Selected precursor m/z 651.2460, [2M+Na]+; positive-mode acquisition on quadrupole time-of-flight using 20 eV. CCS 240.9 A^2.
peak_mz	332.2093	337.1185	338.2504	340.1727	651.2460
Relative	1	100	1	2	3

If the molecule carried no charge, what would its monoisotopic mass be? 314.1291
Write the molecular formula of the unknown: C15H15FN6O
IHD? 11
